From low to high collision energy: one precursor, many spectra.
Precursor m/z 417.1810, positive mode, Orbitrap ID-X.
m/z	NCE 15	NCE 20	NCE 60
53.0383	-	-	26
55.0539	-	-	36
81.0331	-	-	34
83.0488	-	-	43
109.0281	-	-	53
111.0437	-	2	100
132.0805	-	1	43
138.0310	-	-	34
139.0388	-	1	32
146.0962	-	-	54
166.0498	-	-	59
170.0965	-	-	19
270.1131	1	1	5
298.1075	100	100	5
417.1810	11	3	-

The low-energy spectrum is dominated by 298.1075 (C17H16NO4+), the high-energy spectrum by 111.0437 (C6H7O2+).
1. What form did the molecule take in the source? [M+H]+
2. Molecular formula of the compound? C25H24N2O4
3. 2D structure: c12ccccc1CCN2C(=O)COc1coc(CN2CCc3ccccc3C2)cc1=O
